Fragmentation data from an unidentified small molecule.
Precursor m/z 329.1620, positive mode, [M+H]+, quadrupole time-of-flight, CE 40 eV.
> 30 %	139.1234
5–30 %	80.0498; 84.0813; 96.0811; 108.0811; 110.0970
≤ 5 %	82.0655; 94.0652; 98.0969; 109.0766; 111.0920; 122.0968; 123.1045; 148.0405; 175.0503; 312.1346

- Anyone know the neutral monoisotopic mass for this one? 328.1535
- Write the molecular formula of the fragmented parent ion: C17H21N4O3+
- Which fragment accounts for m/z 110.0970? C7H12N+
- MolecularFormula: C17H20N4O3
- Ring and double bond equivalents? 10
- Assigned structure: c1cc2c(cc1-c1noc(CN3CCCC34CCNC4)n1)OCO2
